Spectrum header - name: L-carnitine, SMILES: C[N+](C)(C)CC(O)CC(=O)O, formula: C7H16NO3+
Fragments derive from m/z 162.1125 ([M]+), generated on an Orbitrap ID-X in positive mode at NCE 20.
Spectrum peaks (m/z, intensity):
162.1125 100 C7H16NO3+
103.0388 29 C4H7O3+
60.0806 27 C3H10N+
102.0911 7 C5H12NO+
85.0282 6 C4H5O2+
43.0177 2 C2H3O+
